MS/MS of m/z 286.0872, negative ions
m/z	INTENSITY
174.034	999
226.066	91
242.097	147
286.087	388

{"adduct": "[M-H]-", "formula": "C11H17N3O4S", "neutral_losses": "CO2 (carbon dioxide) to 242.097, C2H4O2 (acetic acid) to 226.066", "groups": "carboxylic acid; sulfonamide; imidazole", "smiles": "Cc1nc(S(=O)(=O)NC2(CC(=O)O)CCC2)cn1C", "name": "2-[1-(1,2-dimethyl-1H-imidazole-4-sulfonamido)cyclobutyl]acetic acid", "instrument": "Bruker timsTOF Pro 2", "collision_energy": "20 eV"}
